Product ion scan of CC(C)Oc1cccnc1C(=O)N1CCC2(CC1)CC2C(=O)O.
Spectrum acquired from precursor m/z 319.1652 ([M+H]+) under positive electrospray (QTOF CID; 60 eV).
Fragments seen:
strong (>30%): 94.029 [C5H4NO+]
medium (5-30%): 122.024 [C6H4NO2+] 77.039 [C6H5+] 81.070 [C6H9+] 91.055 [C7H7+] 130.065 66.034 [C4H4N+]
weak (<5%): 109.065 [C7H9O+] 103.055 [C8H7+] 79.054 [C6H7+] 146.060 [C9H8NO+]
Ion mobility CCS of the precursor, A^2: 169.2
